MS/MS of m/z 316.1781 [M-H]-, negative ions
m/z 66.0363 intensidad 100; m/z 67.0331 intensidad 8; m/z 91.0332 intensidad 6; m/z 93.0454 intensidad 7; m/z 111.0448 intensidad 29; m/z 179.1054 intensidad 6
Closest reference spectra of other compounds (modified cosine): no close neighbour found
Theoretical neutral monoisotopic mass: 317.1852
Proposed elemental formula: C16H23N5O2
Key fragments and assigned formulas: 93.0454 C5H5N2-; 66.0363 C4H4N-
Proposed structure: Cn1nc(CC2CCCCC2NC(=O)c2ccc[nH]2)n(C)c1=O
Which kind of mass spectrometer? Bruker timsTOF Pro 2
Which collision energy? 60 eV
CCS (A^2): 180.0
